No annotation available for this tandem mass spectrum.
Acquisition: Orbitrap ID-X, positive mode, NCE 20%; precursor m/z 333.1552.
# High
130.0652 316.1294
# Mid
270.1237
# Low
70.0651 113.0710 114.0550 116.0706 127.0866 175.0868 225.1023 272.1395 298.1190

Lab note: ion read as [M+H]+, so M = 333.1552 - 1.0073 = 332.1479 Da.
There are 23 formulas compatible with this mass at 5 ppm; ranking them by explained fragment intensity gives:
C16H20N4O4 -1.6 ppm, 99%
C14H22F2N4OS -0.9 ppm, 81%
C8H22ClFN8O3 -2.5 ppm, 74%
C13H24ClF3N2O2 +0.3 ppm, 72%
Second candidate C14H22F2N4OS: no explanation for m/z 270.1237. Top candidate C16H20N4O4: C15H16N3O2+.
Fragment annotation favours C16H20N4O4, with a -1.6 ppm error and RDBE of 9.
Fragment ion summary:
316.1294 C16H18N3O4+, loss of ammonia (H3N)
272.1395 C15H18N3O2+, loss of CH3NO2
270.1237 C15H16N3O2+, loss of CH5NO2
130.0652 C9H8N+, loss of C7H13N3O4
127.0866 C6H11N2O+, loss of C10H10N2O3
114.0550 C5H8NO2+, loss of C11H13N3O2
70.0651 C4H8N+, loss of C12H13N3O4
Observed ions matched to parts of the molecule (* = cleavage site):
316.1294 *C(=O)NCCCC(NC(=O)Cn1ccc2ccccc21)C(=O)O
130.0652 *Cn1ccc2ccccc21
Answer: EiM08-11096; C16H20N4O4; NC(=O)NCCCC(NC(=O)Cn1ccc2ccccc21)C(=O)O
Superclass/class: Carboxylic acids and derivatives / Amino acids, peptides, and analogues
